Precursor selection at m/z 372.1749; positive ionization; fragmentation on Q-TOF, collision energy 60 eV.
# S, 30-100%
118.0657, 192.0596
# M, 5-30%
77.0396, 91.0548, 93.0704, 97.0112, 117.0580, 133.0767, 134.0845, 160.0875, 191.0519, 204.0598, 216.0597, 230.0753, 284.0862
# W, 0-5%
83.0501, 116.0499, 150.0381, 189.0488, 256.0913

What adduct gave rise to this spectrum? [M+H]+
State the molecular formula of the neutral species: C20H25N3O2S
Translate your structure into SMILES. CCCn1c(SCC2CC3(CCC3)C(=O)O2)nnc1-c1cccc(C)c1
